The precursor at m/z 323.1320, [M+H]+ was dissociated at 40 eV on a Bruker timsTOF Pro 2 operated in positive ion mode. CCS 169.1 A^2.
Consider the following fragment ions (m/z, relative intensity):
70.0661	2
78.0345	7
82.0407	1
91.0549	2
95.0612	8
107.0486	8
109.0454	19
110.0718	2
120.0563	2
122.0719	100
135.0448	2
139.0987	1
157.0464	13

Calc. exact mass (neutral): 322.1241. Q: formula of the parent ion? C15H17F2N4O2+. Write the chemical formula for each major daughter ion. 157.0464 C8H7F2O+; 107.0486 C7H7O+. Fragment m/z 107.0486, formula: C7H7O+. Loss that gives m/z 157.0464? C7H10N4O. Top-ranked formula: C15H16F2N4O2. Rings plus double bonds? 9. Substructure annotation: amide; benzene ring. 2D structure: O=C(Cc1ccccc1OC(F)F)NC1(c2nnc[nH]2)CCC1. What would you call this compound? 2-[2-(difluoromethoxy)phenyl]-N-[1-(4H-1,2,4-triazol-3-yl)cyclobutyl]acetamide.
